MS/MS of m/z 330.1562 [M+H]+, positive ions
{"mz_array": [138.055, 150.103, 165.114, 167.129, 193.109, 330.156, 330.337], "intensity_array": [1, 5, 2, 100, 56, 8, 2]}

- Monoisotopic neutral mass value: 329.1488
- Give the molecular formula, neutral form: C16H19N5O3
- Which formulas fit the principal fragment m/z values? 193.109 C9H13N4O+; 167.129 C8H15N4+; 150.103 C8H12N3+
- Assigned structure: N(C)(C)c1nc(C)cc(CNC(=O)Nc2ccc3c(c2)OCO3)n1
- Instrument: Orbitrap ID-X
- Collision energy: NCE 30%
